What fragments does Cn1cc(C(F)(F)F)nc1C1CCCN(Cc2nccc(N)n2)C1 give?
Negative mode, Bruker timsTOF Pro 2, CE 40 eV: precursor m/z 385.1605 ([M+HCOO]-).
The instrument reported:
    339.1551 ... 0.757
    319.1500 ... 0.031
    299.1342 ... 0.044
    285.1283 ... 0.042
    280.1355 ... 0.073
    279.1369 ... 1.000
    262.0942 ... 0.048
    252.1289 ... 0.030
    248.1319 ... 0.042
    210.0809 ... 0.035
    203.0814 ... 0.045
    178.0469 ... 0.032
    172.0772 ... 0.043
    135.0668 ... 0.045
    123.0660 ... 0.404
